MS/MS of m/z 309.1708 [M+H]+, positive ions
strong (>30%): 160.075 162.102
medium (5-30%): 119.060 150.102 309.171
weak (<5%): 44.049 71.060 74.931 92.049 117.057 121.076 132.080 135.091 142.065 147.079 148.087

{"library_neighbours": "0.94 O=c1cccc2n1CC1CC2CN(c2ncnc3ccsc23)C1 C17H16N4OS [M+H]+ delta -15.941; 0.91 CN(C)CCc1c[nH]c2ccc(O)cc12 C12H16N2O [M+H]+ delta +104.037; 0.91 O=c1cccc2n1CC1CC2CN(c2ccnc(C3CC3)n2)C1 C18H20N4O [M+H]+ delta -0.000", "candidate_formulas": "C18H20N4O (-0.6 ppm), C18H28S2 (+0.9 ppm), C17H24O5 (+3.7 ppm), C15H21FN4O2 (-4.3 ppm); 13 CHNOPSFCl formulas within 5 ppm", "formula": "C18H20N4O", "smiles": "O=c1cccc2n1CC1CC2CN(c2ncnc3c2CCC3)C1", "instrument": "Orbitrap ID-X", "collision_energy": "60% (normalized)"}
